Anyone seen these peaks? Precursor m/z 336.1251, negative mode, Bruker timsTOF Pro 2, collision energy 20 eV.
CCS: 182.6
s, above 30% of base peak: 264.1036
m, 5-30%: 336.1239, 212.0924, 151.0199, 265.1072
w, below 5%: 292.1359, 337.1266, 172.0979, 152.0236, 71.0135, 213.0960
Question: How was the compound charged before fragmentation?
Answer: [M-H]-
Question: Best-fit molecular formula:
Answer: C17H20FNO5
Question: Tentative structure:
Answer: O=C(O)CCN(CC1CCCO1)C(=O)C1Cc2cccc(F)c2O1
